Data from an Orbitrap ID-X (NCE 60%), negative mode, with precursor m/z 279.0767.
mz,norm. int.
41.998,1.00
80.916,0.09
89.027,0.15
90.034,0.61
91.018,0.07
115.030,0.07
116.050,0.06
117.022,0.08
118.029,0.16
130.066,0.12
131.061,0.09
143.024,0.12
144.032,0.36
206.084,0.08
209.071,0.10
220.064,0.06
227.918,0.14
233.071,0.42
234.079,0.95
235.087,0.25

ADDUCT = [M-H]-
NEUTRAL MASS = 280.0848
FORMULA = C16H12N2O3
FRAGMENTS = 234.079 C15H10N2O-; 233.071 C15H9N2O-; 144.032 C8H4N2O-
SMILES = Cc1ccc(-c2noc(-c3ccc(C(=O)O)cc3)n2)cc1
